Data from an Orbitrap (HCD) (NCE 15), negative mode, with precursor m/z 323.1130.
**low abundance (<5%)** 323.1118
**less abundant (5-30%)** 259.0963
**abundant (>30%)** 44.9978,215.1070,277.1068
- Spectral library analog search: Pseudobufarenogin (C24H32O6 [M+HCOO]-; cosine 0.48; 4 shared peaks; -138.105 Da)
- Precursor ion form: [M+HCOO]-
- Possible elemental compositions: C13H20F2O2S (-1.5 ppm), C9H11FN10 (-1.5 ppm), C15H18O5 (-2.3 ppm), C11H14F4N4 (-2.4 ppm), C8H18N6O3S (-4.7 ppm); 11 CHNOPSFCl formulas within 5 ppm
- Formula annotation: C15H18O5
- Which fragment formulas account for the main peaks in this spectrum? 277.1068 C15H17O5-; 259.0963 C15H15O4-; 215.1070 C14H15O2-; 44.9978 CHO2-
- What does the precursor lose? CH2O2 (formic acid from the adduct) to 277.1068
- Compound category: Organoheterocyclic compounds > Lactones > Gamma butyrolactones
- What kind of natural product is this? Terpenoids; Sesquiterpenoids; Guaiane sesquiterpenoids
- Elucidated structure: CC1=C2C(=O)C=C(CO)C2C2OC(=O)C(C)C2C(O)C1
- Identity: 11beta,13-Dihydrolactucin
- What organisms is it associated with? Cichorium intybus, Cichorium endivia, Lactuca sativa, among others
